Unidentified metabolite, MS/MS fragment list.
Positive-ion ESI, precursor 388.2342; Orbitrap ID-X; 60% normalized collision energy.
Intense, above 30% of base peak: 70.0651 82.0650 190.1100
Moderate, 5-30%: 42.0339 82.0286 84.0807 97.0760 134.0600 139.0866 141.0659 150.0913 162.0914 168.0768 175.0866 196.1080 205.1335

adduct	[M+H]+
formula	C20H29N5O3
smiles	c1(=O)cc(NCCCN2CCN(c3ccccc3OC)CC2)n(C)c(=O)n1C
name	urapidil
